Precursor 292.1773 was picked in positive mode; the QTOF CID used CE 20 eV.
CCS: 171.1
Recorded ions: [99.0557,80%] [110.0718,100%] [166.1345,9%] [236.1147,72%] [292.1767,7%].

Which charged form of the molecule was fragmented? [M+H]+
Candidate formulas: C14H21N5O2 (+1.7 ppm), C13H25NO6 (+6.3 ppm), C11H25N5O2S (-9.9 ppm); 9 CHNOPSFCl formulas within 10 ppm
Give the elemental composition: C14H21N5O2
What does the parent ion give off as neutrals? C4H8 (butene) to 236.1147
SMILES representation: O=C(Nc1cc(C)no1)C(C)Nc1cnn(C(C)(C)C)c1
